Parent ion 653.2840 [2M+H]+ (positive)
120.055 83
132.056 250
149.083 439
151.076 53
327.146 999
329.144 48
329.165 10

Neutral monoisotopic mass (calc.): 326.1379. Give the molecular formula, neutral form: C17H18N4O3. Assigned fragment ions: 327.146 C17H19N4O3+, 151.076 C9H11O2+, 149.083 C7H9N4+, 132.056 C7H6N3+, 120.055 C6H6N3+. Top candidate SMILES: COc1ccc(CC(=O)NCc2nnc3ccccn23)cc1OC. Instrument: Bruker timsTOF Pro 2. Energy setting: stepped 20/40/60 eV. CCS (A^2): 238.0.
